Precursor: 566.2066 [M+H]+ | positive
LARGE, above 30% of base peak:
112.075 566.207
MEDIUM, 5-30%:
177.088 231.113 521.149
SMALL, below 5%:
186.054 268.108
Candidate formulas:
C31H28ClN7O2 (0.0 ppm), C17H36FN7O9S2 (-1.2 ppm), C23H31F4N5O5S (+2.0 ppm), C24H24F5N9O2 (+3.6 ppm); 262 CHNOPSFCl formulas within 5 ppm
From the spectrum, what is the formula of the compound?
C31H28ClN7O2
Which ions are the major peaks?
521.149 C29H22ClN6O2+, 231.113 C13H15N2O2+, 112.075 C6H10NO+
Output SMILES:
CN(C)CC=CC(=O)Nc1ccc(C(=O)Nc2cccc(Nc3ncc(Cl)c(-c4c[nH]c5ccccc45)n3)c2)cc1
Compound:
THZ1
MS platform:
Orbitrap ID-X
Energy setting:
20% (normalized)
